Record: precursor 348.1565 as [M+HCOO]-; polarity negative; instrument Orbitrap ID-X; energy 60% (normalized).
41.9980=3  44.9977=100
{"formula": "C16H21N3O3", "diagnostic_ions": "41.9980 = cyanate", "smiles": "O=C(NCC1CCCO1)NC1CC(=O)N(c2ccccc2)C1"}
